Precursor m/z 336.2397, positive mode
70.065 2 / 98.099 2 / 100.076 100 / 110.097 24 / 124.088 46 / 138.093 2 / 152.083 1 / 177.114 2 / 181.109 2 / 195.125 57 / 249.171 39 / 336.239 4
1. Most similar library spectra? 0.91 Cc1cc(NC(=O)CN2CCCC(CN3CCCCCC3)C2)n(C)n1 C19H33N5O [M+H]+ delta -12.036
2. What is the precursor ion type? [M+H]+
3. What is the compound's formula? C17H29N5O2
4. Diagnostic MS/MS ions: 100.076 = methylene-morpholinium
5. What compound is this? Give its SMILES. Cc1n[nH]c(C)c1NC(=O)CN1CCCC(CN2CCOCC2)C1
6. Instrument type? Bruker timsTOF Pro 2
7. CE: 40 eV
8. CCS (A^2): 180.3
